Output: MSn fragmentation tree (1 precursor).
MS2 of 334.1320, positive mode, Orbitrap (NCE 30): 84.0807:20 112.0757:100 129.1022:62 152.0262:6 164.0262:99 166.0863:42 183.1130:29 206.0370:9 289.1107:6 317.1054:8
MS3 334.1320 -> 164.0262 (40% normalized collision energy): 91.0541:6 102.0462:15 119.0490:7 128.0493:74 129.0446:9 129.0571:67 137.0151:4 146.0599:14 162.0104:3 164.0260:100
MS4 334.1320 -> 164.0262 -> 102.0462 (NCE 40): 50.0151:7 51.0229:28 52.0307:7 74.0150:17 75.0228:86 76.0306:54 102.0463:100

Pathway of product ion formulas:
C17H21ClN3O2+ -(C8H14N2O2)-> C9H7ClN+
adduct: [M+H]+
formula: C17H20ClN3O2
smiles: NC(=O)C1CCCN(C(=O)CCn2ccc3cc(Cl)ccc32)C1
